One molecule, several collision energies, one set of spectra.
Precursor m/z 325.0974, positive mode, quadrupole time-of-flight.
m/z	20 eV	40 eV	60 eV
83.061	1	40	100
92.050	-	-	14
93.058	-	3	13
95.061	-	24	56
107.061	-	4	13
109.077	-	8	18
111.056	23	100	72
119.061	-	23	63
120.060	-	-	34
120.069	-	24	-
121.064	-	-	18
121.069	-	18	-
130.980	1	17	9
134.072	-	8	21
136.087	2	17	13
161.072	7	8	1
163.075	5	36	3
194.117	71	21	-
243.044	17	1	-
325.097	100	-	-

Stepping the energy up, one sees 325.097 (C13H17N4O4S+) lose its lead to 83.061 (C4H7N2+).
{"adduct": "[M+H]+", "fragments": "243.044 C9H11N2O4S+, 136.087 C7H10N3+, 134.072 C7H8N3+, 130.980 C4H3O3S+, 120.069 C7H8N2+, 119.061 C7H7N2+, 111.056 C5H7N2O+, 109.077 C6H9N2+", "formula": "C13H16N4O4S", "smiles": "CN1C(=O)CC(NS(=O)(=O)c2ccco2)C1c1ccnn1C"}
